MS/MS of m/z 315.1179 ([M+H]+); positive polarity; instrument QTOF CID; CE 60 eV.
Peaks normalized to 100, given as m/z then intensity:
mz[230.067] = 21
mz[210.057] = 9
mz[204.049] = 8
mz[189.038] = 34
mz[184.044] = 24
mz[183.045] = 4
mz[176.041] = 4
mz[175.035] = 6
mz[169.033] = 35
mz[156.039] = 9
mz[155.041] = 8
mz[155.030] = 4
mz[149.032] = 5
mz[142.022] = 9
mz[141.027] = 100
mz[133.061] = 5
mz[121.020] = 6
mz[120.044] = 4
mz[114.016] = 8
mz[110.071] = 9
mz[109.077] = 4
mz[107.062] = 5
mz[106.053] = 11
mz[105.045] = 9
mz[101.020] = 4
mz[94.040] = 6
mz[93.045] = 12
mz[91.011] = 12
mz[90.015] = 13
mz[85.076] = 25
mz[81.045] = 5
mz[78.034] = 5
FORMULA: C12H13F3N6O
SMILES: CC1CC(=O)NCCN1c1ccc2nnc(C(F)(F)F)n2n1
